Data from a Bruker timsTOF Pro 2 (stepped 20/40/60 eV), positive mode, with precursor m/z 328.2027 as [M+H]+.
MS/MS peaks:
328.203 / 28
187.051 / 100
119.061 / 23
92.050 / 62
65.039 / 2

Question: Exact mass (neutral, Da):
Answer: 327.1947
Question: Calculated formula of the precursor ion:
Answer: C19H26N3O2+
Question: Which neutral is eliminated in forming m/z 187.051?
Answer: C9H19N
Question: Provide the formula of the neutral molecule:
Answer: C19H25N3O2
Question: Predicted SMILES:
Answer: Cc1ccn2c(=O)c(C(=O)N3CCCC3CC(C)(C)C)cnc2c1
